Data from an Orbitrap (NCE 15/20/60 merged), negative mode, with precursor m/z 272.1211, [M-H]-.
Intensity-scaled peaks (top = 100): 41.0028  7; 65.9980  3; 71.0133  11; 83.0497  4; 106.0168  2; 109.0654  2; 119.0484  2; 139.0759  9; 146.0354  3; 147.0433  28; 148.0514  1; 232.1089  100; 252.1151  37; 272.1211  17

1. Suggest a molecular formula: C12H17F2N3O2
2. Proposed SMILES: Cc1[nH]nc(C(F)F)c1NC(=O)CC1CCOCC1
